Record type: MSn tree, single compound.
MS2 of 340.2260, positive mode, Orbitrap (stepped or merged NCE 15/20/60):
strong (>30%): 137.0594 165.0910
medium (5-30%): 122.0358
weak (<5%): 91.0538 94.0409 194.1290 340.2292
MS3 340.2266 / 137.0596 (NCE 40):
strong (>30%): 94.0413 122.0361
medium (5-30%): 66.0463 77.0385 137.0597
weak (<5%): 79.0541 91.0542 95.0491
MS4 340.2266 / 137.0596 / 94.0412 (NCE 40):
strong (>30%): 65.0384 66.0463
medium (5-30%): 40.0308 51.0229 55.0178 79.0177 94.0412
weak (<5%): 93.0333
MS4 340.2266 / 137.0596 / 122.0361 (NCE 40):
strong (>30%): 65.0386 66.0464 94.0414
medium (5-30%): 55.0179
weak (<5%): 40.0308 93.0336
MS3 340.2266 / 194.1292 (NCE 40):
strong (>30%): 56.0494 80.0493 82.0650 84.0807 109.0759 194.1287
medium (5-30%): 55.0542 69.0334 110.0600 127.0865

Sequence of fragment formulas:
C22H30NO2+, minus C14H21N gives C8H9O2+, minus C2H3O gives C6H6O+
C22H30NO2+, minus C14H21N gives C8H9O2+, minus CH3 gives C7H6O2+
Adduct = [M+H]+
Formula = C22H29NO2
Smiles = CCOc1ccc(CNCC2(c3ccccc3)CCCC2)cc1OC
